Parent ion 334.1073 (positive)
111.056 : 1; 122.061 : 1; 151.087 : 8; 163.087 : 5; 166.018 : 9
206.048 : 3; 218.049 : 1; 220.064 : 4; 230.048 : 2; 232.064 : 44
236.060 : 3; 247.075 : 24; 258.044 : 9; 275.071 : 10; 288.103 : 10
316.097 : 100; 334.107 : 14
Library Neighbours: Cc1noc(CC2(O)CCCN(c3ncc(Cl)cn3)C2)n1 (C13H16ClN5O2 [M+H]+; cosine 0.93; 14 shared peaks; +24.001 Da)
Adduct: [M+H]+
Candidate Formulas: C15H16ClN5O2 (+2.3 ppm), C14H21Cl2N3O2 (-3.2 ppm), C8H18F3N7S2 (-5.1 ppm), C10H18F3N3O4S (+9.0 ppm), C13H15ClF3N5 (+9.7 ppm); 74 CHNOPSFCl formulas within 10 ppm
Formula: C15H16ClN5O2
Neutral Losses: H2O (water) to 316.097
Smiles: Cc1noc(CC2(O)CCCN(c3ccc(Cl)c(C#N)n3)C2)n1
Name: 3-chloro-6-{3-hydroxy-3-[(3-methyl-1,2,4-oxadiazol-5-yl)methyl]piperidin-1-yl}pyridine-2-carbonitrile
Instrument: Bruker timsTOF Pro 2
Collision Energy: 20 eV
Ccs: 171.3
